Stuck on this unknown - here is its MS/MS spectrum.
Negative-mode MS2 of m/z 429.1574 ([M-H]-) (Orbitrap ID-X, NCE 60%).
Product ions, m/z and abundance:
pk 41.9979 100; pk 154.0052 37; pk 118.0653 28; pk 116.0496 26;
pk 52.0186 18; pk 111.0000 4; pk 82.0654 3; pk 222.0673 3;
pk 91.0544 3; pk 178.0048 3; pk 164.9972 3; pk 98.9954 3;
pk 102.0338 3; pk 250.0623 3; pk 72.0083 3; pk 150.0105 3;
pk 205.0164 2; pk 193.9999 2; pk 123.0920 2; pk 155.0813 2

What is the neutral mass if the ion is [M-H]-? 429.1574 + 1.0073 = 430.1647 Da.
Searched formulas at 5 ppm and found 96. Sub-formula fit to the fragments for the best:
C17H28ClN6O3P -0.5 ppm, 100%
C18H28Cl2N6O2 -0.9 ppm, 100%
C23H27ClN2O4 -2.9 ppm, 100%
Tie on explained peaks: C23H27ClN2O4 vs C18H28Cl2N6O2. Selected C23H27ClN2O4 at -2.9 ppm, RDBE 11.
Here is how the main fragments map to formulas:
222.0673 C12H13ClNO-, loss of C11H13NO3
154.0052 C7H5ClNO-, loss of C16H21NO3
118.0653 C8H8N-, loss of C15H18ClNO4
116.0496 C8H6N-, loss of C15H20ClNO4
111.0000 C6H4Cl-, loss of C17H22N2O4
91.0544 C7H7-, loss of C16H19ClN2O4
82.0654 C5H8N-, loss of C18H18ClNO4
52.0186 C3H2N-, loss of C20H24ClNO4
41.9979 CNO-, loss of C22H26ClNO3; cyanate
Explained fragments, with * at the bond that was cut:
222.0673 *C(CC(C)C)NC(=O)c1ccc(Cl)cc1
154.0052 *NC(=O)c1ccc(Cl)cc1
118.0653 *NC(*)Cc1ccccc1
116.0496 *NC(*)Cc1ccccc1
Final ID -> COC(=O)C(Cc1ccccc1)NC(=O)C(CC(C)C)NC(=O)c1ccc(Cl)cc1 | C23H27ClN2O4
Isomeric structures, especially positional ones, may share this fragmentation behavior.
